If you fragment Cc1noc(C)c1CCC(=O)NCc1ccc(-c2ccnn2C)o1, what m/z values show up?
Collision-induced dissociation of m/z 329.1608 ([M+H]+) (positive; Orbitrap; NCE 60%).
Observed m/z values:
- 161.071 / 100 [C9H9N2O+]
- 147.055 / 15 [C8H7N2O+]
- 133.076 / 12 [C8H9N2+]
- 106.065 / 9 [C7H8N+]
- 110.060 / 9 [C6H8NO+]
- 104.049 / 6 [C7H6N+]
- 79.054 / 5
- 92.049 / 5 [C6H6N+]
- 118.052 / 4 [C7H6N2+]
- 134.060 / 4 [C8H8NO+]
- 68.049 / 4 [C4H6N+]
- 119.060 / 4 [C7H7N2+]
